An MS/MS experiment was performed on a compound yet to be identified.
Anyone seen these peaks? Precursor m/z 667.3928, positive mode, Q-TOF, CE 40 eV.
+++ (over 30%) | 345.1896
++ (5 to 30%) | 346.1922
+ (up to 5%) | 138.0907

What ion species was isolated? [2M+Na]+
Key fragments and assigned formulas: 345.1896 C16H26N4NaO3+; 138.0907 C8H12NO+
Which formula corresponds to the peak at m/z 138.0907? C8H12NO+
Candidate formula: C16H26N4O3
What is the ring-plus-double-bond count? 6
Which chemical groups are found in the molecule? alcohol, urea, pyrrolidine, pyrazole
Can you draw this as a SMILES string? CC(O)C1CCCN1C(=O)NCC1CCCOC1c1cn[nH]c1
